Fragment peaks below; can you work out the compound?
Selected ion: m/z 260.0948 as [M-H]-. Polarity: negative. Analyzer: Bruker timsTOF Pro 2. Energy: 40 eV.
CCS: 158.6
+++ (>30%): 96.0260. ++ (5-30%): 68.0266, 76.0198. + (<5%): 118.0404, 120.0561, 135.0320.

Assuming [M-H]-, subtracting the adduct gives 260.0948 + 1.0073 = 261.1021 Da for the neutral.
16 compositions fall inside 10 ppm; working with C12H12FN5O (-2.0 ppm; RDBE 9).
Annotated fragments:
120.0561 C6H6N3-, loss of C6H5FN2O
96.0260 C5H3FN-, loss of C7H8N4O
76.0198 C5H2N-, loss of C7H9FN4O
68.0266 C2H2N3-, loss of C10H9FN2O
Q: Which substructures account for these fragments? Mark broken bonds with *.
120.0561 *C1CCCn2ncnc21
96.0260 *c1cncc(F)c1
76.0198 *c1cncc(*)c1
68.0266 *c1ncnn1*
Formula C12H12FN5O - structure O=C(NC1CCCn2ncnc21)c1cncc(F)c1.
